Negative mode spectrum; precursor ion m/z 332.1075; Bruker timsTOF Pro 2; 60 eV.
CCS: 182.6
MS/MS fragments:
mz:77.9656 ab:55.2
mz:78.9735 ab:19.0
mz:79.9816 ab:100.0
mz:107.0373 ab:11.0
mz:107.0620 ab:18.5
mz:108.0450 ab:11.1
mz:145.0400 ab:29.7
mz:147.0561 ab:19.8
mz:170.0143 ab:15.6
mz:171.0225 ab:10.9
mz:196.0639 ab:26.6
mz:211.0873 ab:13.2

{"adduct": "[M-H]-", "formula": "C16H19N3O3S", "smiles": "Cc1ccc(CN(C)C(=O)c2cc(S(N)(=O)=O)cnc2C)cc1", "name": "N,2-dimethyl-N-[(4-methylphenyl)methyl]-5-sulfamoylpyridine-3-carboxamide"}
